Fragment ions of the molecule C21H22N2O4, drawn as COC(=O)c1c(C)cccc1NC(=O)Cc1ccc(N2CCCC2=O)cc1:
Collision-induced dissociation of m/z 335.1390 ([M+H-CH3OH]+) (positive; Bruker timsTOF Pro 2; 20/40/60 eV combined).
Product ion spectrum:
69.0337 30 C4H5O+; 91.0541 22 C7H7+; 106.0654 217 C7H8N+; 118.0652 26 C8H8N+; 119.0731 38 C8H9N+; 131.0858 69 C10H11+; 146.0967 30 C10H12N+; 174.0919 999 C11H12NO+; 335.1394 521 C20H19N2O3+
